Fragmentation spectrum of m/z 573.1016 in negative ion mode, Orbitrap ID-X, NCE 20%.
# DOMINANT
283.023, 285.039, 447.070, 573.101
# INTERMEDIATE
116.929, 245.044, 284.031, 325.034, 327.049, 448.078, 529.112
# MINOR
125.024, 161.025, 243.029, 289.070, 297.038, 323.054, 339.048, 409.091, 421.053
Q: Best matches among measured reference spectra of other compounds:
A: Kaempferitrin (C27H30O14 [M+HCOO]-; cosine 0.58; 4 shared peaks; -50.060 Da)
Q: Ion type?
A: [M-H]-
Q: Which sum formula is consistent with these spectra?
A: C30H22O12
Q: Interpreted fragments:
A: 447.070 C24H15O9-; 285.039 C15H9O6-; 283.023 C15H7O6-
Q: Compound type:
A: Phenylpropanoids and polyketides > 2-arylbenzofuran flavonoids
Q: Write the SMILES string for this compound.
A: C1(c2ccc(O)c(O)c2)Oc2c(c(O)cc3c2C2(C(=O)O3)c3c(O)cc(O)cc3OC2c2ccc(O)c(O)c2)CC1O
